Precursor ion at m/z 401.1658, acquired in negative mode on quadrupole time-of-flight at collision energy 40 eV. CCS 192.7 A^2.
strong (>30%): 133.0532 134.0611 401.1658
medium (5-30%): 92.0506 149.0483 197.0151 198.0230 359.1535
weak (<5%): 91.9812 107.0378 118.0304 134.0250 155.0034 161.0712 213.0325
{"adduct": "[M-H]-", "neutral_mass": "402.1726", "neutral_losses": "C2H2O (ketene) to 359.1535", "formula": "C20H26N4O3S", "groups": "amide, tertiary amine, aniline nitrogen, sulfonamide, benzene ring, piperazine", "smiles": "CC(=O)Nc1ccc(S(=O)(=O)NCCN2CCN(c3ccccc3)CC2)cc1"}
